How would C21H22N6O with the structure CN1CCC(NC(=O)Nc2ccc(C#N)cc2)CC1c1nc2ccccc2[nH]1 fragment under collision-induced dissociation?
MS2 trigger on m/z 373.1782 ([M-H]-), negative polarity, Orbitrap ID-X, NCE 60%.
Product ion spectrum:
117.0453[33],
130.0530[8],
143.0609[7],
212.1181[10],
229.1450[100]
